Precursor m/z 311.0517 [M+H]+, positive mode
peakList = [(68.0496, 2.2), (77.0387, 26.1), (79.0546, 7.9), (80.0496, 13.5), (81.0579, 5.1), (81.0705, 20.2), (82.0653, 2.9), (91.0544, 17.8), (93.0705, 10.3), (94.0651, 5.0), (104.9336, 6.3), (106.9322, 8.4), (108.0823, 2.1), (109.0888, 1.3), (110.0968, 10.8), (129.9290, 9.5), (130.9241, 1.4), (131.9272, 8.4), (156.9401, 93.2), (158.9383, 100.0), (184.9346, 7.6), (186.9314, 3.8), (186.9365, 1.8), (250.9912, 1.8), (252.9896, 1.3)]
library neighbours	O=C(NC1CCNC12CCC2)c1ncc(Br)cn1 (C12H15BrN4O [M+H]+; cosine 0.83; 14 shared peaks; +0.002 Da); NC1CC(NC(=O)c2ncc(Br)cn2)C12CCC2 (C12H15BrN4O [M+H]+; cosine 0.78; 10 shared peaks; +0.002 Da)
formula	C12H15BrN4O
rdbe	7
groups	amide, primary amine, pyrrolidine, pyrimidine, aryl bromide
smiles	NC12CCCC1CN(C(=O)c1ncc(Br)cn1)C2
name	2-(5-bromopyrimidine-2-carbonyl)-octahydrocyclopenta[c]pyrrol-3a-amine
instrument	Bruker timsTOF Pro 2
collision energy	60 eV
ccs	159.4
